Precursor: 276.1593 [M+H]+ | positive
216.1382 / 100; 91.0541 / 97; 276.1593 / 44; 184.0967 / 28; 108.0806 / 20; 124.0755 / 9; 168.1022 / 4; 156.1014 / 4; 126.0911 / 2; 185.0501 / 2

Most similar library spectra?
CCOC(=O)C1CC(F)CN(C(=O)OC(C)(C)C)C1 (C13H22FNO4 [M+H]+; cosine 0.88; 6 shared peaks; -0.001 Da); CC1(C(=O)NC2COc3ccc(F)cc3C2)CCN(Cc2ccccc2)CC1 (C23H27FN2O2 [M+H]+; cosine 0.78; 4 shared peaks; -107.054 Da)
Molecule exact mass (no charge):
275.1521
What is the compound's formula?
C16H21NO3
Detected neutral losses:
C7H8 (toluene) to 184.0967
Connectivity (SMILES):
COC(=O)C12CCCN1CC(OCc1ccccc1)C2
Structure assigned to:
Methyl (2R,7aR)-2-(benzyloxy)tetrahydro-1H-pyrrolizine-7a(5H)-carboxylate
MS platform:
Orbitrap ID-X
CE:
NCE 30
